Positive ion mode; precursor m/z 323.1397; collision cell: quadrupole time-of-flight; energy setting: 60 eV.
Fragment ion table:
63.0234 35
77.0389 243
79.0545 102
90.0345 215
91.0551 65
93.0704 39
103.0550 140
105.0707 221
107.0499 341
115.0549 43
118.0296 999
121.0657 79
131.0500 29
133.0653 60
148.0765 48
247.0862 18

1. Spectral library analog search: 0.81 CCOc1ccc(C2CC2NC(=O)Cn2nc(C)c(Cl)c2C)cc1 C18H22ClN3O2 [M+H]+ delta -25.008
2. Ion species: [M+H]+
3. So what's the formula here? C19H18N2O3
4. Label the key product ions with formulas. 118.0296 C7H4NO+; 107.0499 C7H7O+; 105.0707 C8H9+; 90.0345 C6H4N+; 77.0389 C6H5+
5. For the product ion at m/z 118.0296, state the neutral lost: C12H15NO2
6. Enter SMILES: CCOc1ccc(C2CC2NC(=O)c2nccc3occc23)cc1
7. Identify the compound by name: N-[(1R,2S)-2-(4-ethoxyphenyl)cyclopropyl]furo[3,2-c]pyridine-4-carboxamide
